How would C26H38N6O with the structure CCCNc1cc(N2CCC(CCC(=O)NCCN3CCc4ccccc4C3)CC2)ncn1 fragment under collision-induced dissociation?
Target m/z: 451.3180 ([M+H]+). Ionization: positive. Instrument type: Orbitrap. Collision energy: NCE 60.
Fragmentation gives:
Medium (5-30%)	105.0698	134.0965	179.1294	231.1606	274.2029
Tall (above 30% of base peak)	153.1134	160.1120	165.1135	166.1226	257.1761	275.1869	318.2290
